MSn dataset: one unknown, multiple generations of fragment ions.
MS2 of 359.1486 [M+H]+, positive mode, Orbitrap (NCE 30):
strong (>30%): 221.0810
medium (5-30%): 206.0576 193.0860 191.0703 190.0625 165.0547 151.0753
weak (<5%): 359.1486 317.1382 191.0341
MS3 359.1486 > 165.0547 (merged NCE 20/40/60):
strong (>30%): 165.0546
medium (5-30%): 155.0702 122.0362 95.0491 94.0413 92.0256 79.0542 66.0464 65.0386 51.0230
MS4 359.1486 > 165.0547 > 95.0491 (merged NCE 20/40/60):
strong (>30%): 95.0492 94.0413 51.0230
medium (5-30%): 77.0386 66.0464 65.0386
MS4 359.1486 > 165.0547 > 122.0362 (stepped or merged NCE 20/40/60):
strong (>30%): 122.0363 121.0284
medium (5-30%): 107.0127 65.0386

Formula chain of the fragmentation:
C20H23O6+ -(C11H14O3)-> C9H9O3+ -(C3H2O2)-> C6H7O+
C20H23O6+ -(C11H14O3)-> C9H9O3+ -(C2H3O)-> C7H6O2+
{"formula": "C20H22O6", "name": "MD2-IN-1", "smiles": "c1cc(C(=O)C=Cc2cc(OC)c(OC)c(OC)c2)cc(OC)c1OC"}
